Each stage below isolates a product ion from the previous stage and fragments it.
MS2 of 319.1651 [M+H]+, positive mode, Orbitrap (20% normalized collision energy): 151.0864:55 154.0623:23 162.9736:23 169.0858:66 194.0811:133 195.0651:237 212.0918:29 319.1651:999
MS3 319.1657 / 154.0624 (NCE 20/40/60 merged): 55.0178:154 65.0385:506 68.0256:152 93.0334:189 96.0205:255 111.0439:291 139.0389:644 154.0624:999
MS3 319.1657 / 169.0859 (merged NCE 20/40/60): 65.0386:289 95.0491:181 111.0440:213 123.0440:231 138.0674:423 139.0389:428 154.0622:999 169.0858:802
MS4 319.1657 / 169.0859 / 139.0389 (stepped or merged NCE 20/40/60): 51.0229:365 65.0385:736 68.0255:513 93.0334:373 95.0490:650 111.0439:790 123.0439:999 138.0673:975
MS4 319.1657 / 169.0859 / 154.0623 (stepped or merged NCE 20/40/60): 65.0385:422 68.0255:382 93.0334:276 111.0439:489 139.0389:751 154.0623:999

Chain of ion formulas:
C17H23N2O4+, minus C9H13N2O gives C8H10O3+
C17H23N2O4+, minus C8H10N2O gives C9H13O3+, minus C2H6 gives C7H7O3+
C17H23N2O4+, minus C8H10N2O gives C9H13O3+, minus CH3 gives C8H10O3+
- Formula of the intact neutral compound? C17H22N2O4
- Best-matching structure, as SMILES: COc1cc(C(=O)NN=C2CC3CCC2C3)cc(OC)c1OC
